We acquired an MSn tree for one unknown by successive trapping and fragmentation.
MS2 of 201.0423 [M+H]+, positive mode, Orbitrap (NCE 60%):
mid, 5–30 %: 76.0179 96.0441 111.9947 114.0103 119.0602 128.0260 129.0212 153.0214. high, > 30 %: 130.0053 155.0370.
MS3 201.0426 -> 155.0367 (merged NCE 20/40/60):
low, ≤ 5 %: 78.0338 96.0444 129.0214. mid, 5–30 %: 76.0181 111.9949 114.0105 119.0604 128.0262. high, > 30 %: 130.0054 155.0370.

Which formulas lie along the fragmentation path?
C8H10ClN2O2+ -(CH2O2)-> C7H8ClN2+
Question: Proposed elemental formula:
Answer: C8H9ClN2O2
Question: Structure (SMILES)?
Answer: CN(CC(=O)O)c1ccc(Cl)cn1
